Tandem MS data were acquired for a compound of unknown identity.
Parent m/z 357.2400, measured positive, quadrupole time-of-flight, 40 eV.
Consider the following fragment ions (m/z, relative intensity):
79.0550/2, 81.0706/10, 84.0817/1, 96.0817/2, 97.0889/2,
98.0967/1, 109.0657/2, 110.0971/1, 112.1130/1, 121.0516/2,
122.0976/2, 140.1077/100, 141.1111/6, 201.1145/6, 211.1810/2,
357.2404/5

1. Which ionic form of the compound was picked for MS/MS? [M+H]+
2. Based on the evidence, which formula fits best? C19H28N6O
3. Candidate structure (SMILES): CN1CCCC1CCC(=O)NC1CC(Nc2cnc(C#N)cn2)C1(C)C
